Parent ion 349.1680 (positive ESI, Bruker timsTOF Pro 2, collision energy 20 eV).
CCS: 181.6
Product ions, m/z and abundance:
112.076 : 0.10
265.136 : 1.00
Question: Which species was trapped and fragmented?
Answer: [M+H]+
Question: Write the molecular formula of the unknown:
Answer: C17H21FN4O3
Question: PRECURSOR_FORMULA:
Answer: C17H22FN4O3+
Question: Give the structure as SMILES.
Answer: c1(C2C(C)OCCN2CC(=O)NCc2ccc(F)cc2)nc(C)no1
